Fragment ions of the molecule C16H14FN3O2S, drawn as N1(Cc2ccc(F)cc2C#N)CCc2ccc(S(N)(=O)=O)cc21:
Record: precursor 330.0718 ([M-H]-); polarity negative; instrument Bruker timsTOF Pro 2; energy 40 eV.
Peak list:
small [≤ 5 %] | 120.0250 [C7H3FN-]	131.0615 [C8H7N2-]	209.0394 [C9H9N2O2S-]
medium [5–30 %] | 169.0204
large [> 30 %] | 195.0234 [C8H7N2O2S-]	196.0312
CCS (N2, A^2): 177.3
